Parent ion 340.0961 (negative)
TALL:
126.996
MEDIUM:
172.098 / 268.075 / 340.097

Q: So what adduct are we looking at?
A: [M-H]-
Q: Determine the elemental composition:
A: C16H20ClNO5
Q: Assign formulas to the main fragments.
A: 268.075 C13H15ClNO3-; 172.098 C8H14NO3-; 126.996 C6H4ClO-
Q: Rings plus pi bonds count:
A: 7
Q: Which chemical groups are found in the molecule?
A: carboxylic acid; amide; benzene ring; aryl chloride
Q: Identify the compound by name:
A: 3-[2-(2-chlorophenoxy)-N-(oxan-4-yl)acetamido]propanoic acid
Q: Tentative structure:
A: O=C(O)CCN(C(=O)COc1ccccc1Cl)C1CCOCC1
Q: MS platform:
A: Bruker timsTOF Pro 2
Q: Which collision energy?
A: 20 eV
Q: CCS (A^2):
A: 181.8
